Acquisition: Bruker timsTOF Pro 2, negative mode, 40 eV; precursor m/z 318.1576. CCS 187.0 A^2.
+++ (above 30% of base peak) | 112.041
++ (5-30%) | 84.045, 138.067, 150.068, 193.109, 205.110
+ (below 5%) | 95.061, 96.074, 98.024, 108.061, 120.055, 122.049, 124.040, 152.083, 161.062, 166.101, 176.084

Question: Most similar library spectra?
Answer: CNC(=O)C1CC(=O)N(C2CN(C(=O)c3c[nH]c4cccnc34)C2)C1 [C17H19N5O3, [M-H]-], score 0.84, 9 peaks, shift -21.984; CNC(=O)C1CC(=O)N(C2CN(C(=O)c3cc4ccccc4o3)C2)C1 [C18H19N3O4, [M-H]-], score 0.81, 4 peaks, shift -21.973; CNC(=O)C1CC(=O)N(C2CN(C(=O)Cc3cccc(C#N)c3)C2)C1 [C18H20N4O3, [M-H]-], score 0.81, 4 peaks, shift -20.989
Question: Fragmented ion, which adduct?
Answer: [M-H]-
Question: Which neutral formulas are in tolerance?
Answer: C15H21N5O3 (+1.4 ppm), C12H25ClF3N3O (+3.3 ppm), C9H22N9O2P (+4.6 ppm), C15H21F4N3 (-7.2 ppm), C12H25N5O3S (-9.2 ppm); 21 CHNOPSFCl formulas within 10 ppm
Question: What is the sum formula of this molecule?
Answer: C15H21N5O3
Question: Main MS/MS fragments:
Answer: 205.110 C10H13N4O-, 193.109 C9H13N4O-, 150.068 C7H8N3O-, 138.067 C6H8N3O-, 124.040 C6H6NO2-, 112.041 C5H6NO2-, 95.061 C5H7N2-, 84.045 C4H6NO-
Question: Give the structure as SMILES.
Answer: CNC(=O)C1CC(=O)N(C2CN(C(=O)c3nc(C)[nH]c3C)C2)C1
Question: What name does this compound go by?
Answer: 1-[1-(2,5-dimethyl-1H-imidazole-4-carbonyl)azetidin-3-yl]-N-methyl-5-oxopyrrolidine-3-carboxamide
